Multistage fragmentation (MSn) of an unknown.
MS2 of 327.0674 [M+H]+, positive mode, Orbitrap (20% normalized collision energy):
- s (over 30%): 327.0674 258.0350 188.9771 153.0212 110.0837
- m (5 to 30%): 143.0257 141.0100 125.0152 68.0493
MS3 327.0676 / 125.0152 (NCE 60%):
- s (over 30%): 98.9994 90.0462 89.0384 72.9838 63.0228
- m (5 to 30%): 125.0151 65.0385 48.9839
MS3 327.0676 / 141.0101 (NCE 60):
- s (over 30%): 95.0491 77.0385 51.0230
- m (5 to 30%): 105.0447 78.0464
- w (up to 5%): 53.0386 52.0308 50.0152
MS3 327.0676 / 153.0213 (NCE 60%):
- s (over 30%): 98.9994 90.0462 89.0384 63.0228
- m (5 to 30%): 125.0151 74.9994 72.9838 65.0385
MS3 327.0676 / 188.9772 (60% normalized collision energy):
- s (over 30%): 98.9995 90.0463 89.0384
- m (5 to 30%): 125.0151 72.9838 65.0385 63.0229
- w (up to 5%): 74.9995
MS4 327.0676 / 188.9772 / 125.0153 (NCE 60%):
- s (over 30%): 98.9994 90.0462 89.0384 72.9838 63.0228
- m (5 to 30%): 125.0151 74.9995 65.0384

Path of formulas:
C13H16ClN4O2S+, minus C6H10N4O2S gives C7H6Cl+
C13H16ClN4O2S+, minus C6H10N4 gives C7H6ClO2S+, minus O2S gives C7H6Cl+
1. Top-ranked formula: C13H15ClN4O2S
2. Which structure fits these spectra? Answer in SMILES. Cc1ccc(Cl)cc1S(=O)(=O)N1CCC(n2ccnn2)C1
